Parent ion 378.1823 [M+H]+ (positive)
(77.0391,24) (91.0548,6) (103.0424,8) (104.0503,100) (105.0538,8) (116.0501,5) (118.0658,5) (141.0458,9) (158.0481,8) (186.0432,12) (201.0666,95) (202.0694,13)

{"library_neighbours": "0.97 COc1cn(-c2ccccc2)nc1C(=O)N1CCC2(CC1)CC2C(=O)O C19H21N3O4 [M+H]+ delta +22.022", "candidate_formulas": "C16H29Cl2N5O (+0.3 ppm), C22H23N3O3 (+2.9 ppm), C13H28N7O2PS (-3.3 ppm), C15H20FN9O2 (+7.0 ppm), C18H19N9O (+10.0 ppm); 71 CHNOPSFCl formulas within 10 ppm", "formula": "C22H23N3O3", "precursor_ion": "C22H24N3O3+", "fragments": "201.0666 C11H9N2O2+, 186.0432 C10H6N2O2+, 77.0391 C6H5+", "smiles": "C1CN(C(=O)c2nn(-c3ccccc3)cc2OC)CCC1c1ccc(O)cc1", "instrument": "Bruker timsTOF Pro 2", "collision_energy": "60 eV", "ccs": "198.8"}
